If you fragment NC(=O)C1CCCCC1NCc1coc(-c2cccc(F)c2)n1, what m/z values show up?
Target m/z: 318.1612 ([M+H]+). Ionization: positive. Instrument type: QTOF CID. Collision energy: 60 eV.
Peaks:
75.0232 0.07
79.0544 0.06
81.0704 0.08
95.0294 0.05
101.0389 0.54
121.0453 1.00
129.0450 0.05
148.0560 0.14
Ion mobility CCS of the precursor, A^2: 177.6
